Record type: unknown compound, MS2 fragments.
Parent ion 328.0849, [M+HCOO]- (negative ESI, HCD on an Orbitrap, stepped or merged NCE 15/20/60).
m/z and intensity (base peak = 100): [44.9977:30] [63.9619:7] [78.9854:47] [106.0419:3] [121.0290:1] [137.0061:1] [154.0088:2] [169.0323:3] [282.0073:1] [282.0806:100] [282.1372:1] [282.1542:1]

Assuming [M+HCOO]-, subtracting the adduct gives 328.0849 - 44.9982 = 283.0867 Da for the neutral.
Of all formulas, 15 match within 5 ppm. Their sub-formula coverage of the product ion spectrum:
C11H19F2NOS2 -3.2 ppm, 98%
C13H17NO4S -4.0 ppm, 99%
C11H11F2N5O2 -4.9 ppm, 70%
Result: C13H17NO4S (-4.0 ppm, RDBE 6). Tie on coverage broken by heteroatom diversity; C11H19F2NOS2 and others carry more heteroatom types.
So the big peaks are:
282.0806 C13H16NO4S-, loss of formic acid from the adduct (CH2O2)
169.0323 C8H9O2S-, loss of C6H9NO4
78.9854 CH3O2S-, loss of C13H15NO4
63.9619 O2S-, loss of C14H18NO4
Annotated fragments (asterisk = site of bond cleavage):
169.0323 *c1ccc(C)c(S(C)(=O)=O)c1
78.9854 *S(C)(=O)=O
Correct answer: c1c(C(=O)NC2CCOC2)ccc(C)c1S(C)(=O)=O with formula C13H17NO4S
Spatial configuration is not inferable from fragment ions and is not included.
